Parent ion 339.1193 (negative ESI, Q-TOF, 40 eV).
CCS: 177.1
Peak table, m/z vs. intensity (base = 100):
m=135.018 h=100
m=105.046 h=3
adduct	[M-H]-
formula	C14H15F3N6O
precursor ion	C14H14F3N6O-
fragments	135.018 C4H2F3N2-
smiles	O=C(NCC1(n2cncn2)CC1)c1cc(C(F)(F)F)nn1C1CC1
name	1-cyclopropyl-N-{[1-(1H-1,2,4-triazol-1-yl)cyclopropyl]methyl}-3-(trifluoromethyl)-1H-pyrazole-5-carboxamide
